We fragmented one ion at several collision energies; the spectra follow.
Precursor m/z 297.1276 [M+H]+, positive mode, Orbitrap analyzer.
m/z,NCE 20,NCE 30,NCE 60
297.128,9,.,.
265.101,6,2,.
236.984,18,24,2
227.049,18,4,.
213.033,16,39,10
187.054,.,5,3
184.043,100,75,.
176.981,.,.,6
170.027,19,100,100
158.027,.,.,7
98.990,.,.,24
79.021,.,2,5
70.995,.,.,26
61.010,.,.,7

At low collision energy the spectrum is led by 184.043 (C8H10NO2S+); at high energy, 170.027 (C7H8NO2S+) takes over.
1. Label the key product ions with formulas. 227.049 C9H11N2O3S+, 213.033 C8H9N2O3S+, 184.043 C8H10NO2S+, 170.027 C7H8NO2S+
2. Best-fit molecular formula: C14H20N2O3S
3. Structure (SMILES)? COC(=O)c1nc(CCNC(=O)C(C)C2CC2)sc1C
